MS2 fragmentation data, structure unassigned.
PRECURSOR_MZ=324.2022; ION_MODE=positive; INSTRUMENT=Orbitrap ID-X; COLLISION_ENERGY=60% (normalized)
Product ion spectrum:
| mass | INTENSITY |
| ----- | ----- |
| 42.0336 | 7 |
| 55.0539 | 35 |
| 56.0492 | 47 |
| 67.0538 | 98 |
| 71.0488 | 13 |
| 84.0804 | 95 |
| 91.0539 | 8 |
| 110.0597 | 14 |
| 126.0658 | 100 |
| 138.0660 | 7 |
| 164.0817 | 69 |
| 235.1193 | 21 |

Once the [M+H]+ adduct is accounted for, M = 324.2022 - 1.0073 = 323.1949 Da.
7 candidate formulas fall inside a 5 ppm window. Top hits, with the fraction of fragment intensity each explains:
C10H26ClN9O +0.1 ppm, 61%
C9H26N9O2P +0.7 ppm, 83%
C15H25N5O3 -2.5 ppm, 100%
The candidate C15H25N5O3 wins on explained fragment intensity; error -2.5 ppm, RDBE 6.
Fragment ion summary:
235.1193 C11H15N4O2+, loss of C4H11NO
164.0817 C8H10N3O+, loss of C7H16N2O2
126.0658 C5H8N3O+, loss of C10H18N2O2
84.0804 C5H10N+, loss of C10H16N4O3; tetrahydropyridinium (piperidine type)
67.0538 C5H7+, loss of C10H19N5O3
56.0492 C3H6N+, loss of C12H20N4O3
55.0539 C4H7+, loss of C11H19N5O3
Possible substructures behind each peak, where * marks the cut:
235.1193 *C(=O)N1CCC(Nc2nccnc2OC)CC1
126.0658 *Nc1nccnc1OC
84.0804 *C1CCN(*)CC1
56.0492 *CCCN*
Solution: N-(3-METHOXYPROPYL)-4-[(3-METHOXYPYRAZIN-2-YL)AMINO]PIPERIDINE-1-CARBOXAMIDE (C15H25N5O3), SMILES COCCCNC(=O)N1CCC(Nc2nccnc2OC)CC1.
